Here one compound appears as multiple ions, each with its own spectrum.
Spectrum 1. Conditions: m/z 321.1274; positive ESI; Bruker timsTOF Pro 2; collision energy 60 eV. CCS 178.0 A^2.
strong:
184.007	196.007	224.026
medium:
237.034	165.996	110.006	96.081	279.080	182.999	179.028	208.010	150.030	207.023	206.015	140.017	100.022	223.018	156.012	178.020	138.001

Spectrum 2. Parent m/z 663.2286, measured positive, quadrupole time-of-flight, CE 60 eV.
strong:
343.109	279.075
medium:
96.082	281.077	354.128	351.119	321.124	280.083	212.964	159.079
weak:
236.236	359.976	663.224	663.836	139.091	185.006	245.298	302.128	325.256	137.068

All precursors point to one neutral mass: 320.1201 from 321.1274 as [M+H]+; 320.1197 from 663.2286 as [2M+Na]+.
Molecular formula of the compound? C16H20N2O3S. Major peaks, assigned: from the [2M+Na]+ precursor, 343.109 C16H20N2NaO3S+. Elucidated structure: Cc1c(C(=O)OC(C)C)sc2nc3n(c(=O)c12)CCCCC3. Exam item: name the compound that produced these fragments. propan-2-yl 4-methyl-2-oxo-6-thia-1,8-diazatricyclo[7.5.0.0,3,7]tetradeca-3(7),4,8-triene-5-carboxylate.
